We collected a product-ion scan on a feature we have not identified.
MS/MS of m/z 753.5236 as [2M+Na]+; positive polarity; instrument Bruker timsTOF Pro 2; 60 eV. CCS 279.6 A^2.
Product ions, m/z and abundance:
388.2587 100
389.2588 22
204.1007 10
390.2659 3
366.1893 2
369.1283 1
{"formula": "C20H35N3O3", "smiles": "CC(CC(=O)N1CCCCC1CN1CCOCC1)NC(=O)C1CCCC1", "name": "N-(4-{2-[(morpholin-4-yl)methyl]piperidin-1-yl}-4-oxobutan-2-yl)cyclopentanecarboxamide"}
